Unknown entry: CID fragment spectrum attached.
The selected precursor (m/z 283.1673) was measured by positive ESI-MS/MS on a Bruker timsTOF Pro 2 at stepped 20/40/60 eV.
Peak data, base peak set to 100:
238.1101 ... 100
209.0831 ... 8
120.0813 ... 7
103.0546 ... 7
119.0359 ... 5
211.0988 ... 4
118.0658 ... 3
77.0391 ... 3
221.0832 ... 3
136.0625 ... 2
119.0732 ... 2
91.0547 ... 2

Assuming [M+H]+, what neutral mass results? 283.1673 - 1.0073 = 282.1600 Da.
18 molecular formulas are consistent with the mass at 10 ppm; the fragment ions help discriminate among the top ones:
C12H27FN2S2 +0.2 ppm, 70%
C15H18N6 +2.6 ppm, 98%
C11H23FN2O5 +3.3 ppm, 76%
C12H22N6S -9.4 ppm, 22%
The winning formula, C15H18N6, shows a +2.6 ppm deviation and RDBE 10.
Fragment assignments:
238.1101 C13H12N5+, loss of dimethylamine or ethylamine (C2H7N)
120.0813 C8H10N+, loss of C7H9N5
119.0359 C5H3N4+, loss of C10H16N2
118.0658 C8H8N+, loss of C7H11N5
103.0546 C8H7+, loss of C7H12N6
Product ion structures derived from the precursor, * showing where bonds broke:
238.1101 *C(CNc1ncnc2[nH]ncc12)c1ccccc1
119.0359 *c1ncnc2[nH]ncc12
103.0546 *CC(*)c1ccccc1
The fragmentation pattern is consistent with CN(C)C(CNc1ncnc2[nH]ncc12)c1ccccc1, formula C15H18N6.
